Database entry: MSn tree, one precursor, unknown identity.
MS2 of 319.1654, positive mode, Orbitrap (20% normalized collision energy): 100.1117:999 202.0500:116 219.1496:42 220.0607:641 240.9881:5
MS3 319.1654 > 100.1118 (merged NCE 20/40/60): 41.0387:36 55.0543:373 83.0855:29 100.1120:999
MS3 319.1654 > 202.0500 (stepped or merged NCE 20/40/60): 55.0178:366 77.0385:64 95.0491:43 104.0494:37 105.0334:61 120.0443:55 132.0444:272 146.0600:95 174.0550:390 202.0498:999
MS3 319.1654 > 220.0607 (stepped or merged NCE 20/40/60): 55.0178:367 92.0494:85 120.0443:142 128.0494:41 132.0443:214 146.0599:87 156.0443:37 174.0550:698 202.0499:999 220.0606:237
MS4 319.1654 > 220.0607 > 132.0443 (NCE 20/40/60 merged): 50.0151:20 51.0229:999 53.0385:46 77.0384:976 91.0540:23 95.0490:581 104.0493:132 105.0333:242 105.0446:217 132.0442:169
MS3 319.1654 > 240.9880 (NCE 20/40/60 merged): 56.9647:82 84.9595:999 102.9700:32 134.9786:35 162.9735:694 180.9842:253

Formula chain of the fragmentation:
C17H23N2O4+ -(C11H9NO4)-> C6H14N+
C17H23N2O4+ -(C6H15NO)-> C11H8NO3+
C17H23N2O4+ -(C6H13N)-> C11H10NO4+ -(C3H4O3)-> C8H6NO+
adduct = [M+H]+
formula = C17H22N2O4
smiles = O=C(O)CCC(=O)Nc1ccccc1C(=O)N1CCCCCC1
